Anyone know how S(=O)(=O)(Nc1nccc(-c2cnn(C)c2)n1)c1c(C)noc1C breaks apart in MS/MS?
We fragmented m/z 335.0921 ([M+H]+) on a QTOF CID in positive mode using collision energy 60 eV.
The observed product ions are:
+++ 30-100%: 93.045 / 105.045 / 106.040 / 119.048 / 120.056 / 132.056 / 147.067 [C7H7N4+] / 174.078 [C8H8N5+]. ++ 5-30%: 91.030 / 107.047 / 107.061 / 108.056 / 117.996 [C3H4NO2S+] / 118.041 / 132.043 / 134.059 / 135.067 / 159.068 [C8H7N4+] / 160.066 / 176.093 [C8H10N5+].
Ion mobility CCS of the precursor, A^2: 177.0
